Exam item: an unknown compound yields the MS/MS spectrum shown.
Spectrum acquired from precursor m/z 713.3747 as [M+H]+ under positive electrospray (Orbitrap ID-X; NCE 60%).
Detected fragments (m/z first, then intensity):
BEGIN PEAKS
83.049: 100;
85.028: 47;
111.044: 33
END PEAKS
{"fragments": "111.044 C6H7O2+; 85.028 C4H5O2+; 83.049 C5H7O+", "formula": "C36H56O14", "rdbe": "9", "groups": "lactone; alcohol; methoxy; steroid-type tetracycle", "smiles": "COC1C(O)C(C)OC(OC2C(CO)OC(OC3CC(O)C4(C)C(CCC5C4CCC4(C)C(C6=CC(=O)OC6)CCC54O)C3)C(O)C2O)C1O"}
